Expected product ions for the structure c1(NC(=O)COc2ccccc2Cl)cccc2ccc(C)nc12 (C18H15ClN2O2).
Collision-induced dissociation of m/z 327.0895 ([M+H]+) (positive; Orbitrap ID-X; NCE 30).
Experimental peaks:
strong (>30%): 158.0839 [C10H10N2+] 182.0840 [C12H10N2+] 327.0895 [C18H16ClN2O2+]
medium (5-30%): 159.0917 [C10H11N2+] 171.0918 [C11H11N2+] 185.0711 [C11H9N2O+] 199.0867 [C12H11N2O+] 200.0946 [C12H12N2O+]
